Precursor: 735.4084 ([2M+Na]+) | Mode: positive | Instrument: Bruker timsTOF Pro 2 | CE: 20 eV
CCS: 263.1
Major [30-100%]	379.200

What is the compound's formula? C21H28N2O3
